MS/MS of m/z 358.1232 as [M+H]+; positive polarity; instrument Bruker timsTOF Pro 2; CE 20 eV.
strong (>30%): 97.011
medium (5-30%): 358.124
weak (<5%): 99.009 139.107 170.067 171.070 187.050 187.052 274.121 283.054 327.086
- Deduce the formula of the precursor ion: C18H20N3O3S+
- Exercise: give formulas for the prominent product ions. 97.011 C5H5S+
- Going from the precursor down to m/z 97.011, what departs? C13H15N3O3
- Best-fit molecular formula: C18H19N3O3S
- What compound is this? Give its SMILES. O(C)CCN(Cc1cccs1)C(=O)c1nn(C)c(=O)c2ccccc12
